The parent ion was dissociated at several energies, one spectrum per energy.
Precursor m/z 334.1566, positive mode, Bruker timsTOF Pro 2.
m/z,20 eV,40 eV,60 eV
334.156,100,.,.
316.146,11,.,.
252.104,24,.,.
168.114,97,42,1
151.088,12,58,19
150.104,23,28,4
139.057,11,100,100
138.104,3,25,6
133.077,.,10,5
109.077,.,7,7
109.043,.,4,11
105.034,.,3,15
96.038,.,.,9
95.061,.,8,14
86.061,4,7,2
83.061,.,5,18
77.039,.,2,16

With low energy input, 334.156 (C17H21FN3O3+) is the prominent product ion; with high energy input, 139.057 (C8H8FO+) is.
adduct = [M+H]+
fragments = 316.146 C17H19FN3O2+, 252.104 C13H15FNO3+, 139.057 C8H8FO+, 109.043 C7H6F+, 83.061 C4H7N2+
formula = C17H20FN3O3
smiles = O1CCC(NC(=O)Cc2ccc(OC)c(F)c2)C1c1ccnn1C
